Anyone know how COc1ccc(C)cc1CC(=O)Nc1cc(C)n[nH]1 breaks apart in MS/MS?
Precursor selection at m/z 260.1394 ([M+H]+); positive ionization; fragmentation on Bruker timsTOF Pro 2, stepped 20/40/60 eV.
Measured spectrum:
77.0399=16 (C6H5+), 79.0557=13 (C6H7+),
81.0459=5 (C4H5N2+), 98.0721=100 (C4H8N3+),
103.0551=11 (C8H7+), 105.0709=57 (C8H9+),
107.0863=3 (C8H11+), 135.0814=68 (C9H11O+),
260.1400=9 (C14H18N3O2+)
